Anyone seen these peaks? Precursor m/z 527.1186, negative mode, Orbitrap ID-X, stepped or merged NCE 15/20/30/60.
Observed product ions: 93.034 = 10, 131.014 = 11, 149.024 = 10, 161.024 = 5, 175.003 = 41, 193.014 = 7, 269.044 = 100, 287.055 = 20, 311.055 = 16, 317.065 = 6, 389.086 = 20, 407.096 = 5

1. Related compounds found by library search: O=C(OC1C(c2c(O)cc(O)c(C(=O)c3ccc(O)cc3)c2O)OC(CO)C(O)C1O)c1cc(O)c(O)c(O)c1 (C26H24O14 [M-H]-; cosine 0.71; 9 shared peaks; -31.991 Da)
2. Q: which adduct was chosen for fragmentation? [M-H]-
3. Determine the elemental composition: C26H24O12
4. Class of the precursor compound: Carbohydrates and carbohydrate conjugates
5. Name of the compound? 3-[2-O-(4-Hydroxybenzoyl)-beta-D-glucopyranosyl]-2,4,4',6-tetrahydroxybenzophenone
6. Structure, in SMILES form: c1cc(O)ccc1C(=O)OC1C(c2c(O)cc(O)c(C(=O)c3ccc(O)cc3)c2O)OC(CO)C(O)C1O
